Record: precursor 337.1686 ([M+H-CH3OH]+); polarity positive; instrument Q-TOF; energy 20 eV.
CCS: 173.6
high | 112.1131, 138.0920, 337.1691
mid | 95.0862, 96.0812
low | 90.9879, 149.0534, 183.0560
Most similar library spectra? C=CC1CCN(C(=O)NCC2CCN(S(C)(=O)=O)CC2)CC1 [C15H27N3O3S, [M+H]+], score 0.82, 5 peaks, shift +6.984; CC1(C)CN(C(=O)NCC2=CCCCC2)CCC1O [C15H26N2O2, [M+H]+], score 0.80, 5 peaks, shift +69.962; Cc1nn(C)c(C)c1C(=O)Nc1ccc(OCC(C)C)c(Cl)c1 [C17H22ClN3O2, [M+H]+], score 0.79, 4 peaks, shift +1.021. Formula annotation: C19H29ClN2O3. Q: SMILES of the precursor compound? CCOc1ccc(Cl)cc1CCNC(=O)N1CCCC(C)(OC)CC1. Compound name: N-[2-(5-chloro-2-ethoxyphenyl)ethyl]-4-methoxy-4-methylazepane-1-carboxamide.
